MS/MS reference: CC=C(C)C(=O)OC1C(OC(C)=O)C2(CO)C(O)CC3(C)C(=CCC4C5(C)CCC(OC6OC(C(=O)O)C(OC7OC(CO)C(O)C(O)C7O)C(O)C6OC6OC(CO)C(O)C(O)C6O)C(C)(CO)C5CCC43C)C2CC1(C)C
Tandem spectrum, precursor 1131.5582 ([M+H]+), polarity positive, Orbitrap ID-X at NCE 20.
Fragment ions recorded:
83.0488	40 C5H7O+
405.3159	51
417.3158	46
423.3266	51
435.3260	100
453.3368	49
505.3678	90
513.3578	39 C32H49O5+
